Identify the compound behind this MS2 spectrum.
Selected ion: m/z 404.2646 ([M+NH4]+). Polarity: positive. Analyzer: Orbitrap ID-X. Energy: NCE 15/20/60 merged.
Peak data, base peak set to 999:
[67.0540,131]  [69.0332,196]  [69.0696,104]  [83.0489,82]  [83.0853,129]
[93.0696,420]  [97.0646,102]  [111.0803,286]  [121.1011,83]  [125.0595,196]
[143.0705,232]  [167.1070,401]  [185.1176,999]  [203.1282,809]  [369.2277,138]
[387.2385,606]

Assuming [M+NH4]+, what neutral mass results? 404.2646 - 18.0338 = 386.2308 Da.
Got 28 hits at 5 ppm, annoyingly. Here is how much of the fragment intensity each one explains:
C20H34O7 +0.8 ppm, 93%
C21H30N4O3 -2.6 ppm, 64%
C21H35FO3S +4.4 ppm, 64%
Most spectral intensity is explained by C20H34O7; it sits at +0.8 ppm with RDBE 4.
Peak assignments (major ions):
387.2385 C20H35O7+, loss of ammonia from the adduct (H3N)
203.1282 C10H19O4+, loss of C10H19NO3
185.1176 C10H17O3+, loss of C10H21NO4
167.1070 C10H15O2+, loss of C10H23NO5
93.0696 C7H9+, loss of C13H29NO7
Hence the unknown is CC(O)CC1CCC(C(C)C(=O)OC(C)CC2CCC(C(C)C(=O)O)O2)O1, corresponding to C20H34O7.
What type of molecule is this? Organic acids and derivatives > Carboxylic acids and derivatives > Dicarboxylic acids and derivatives
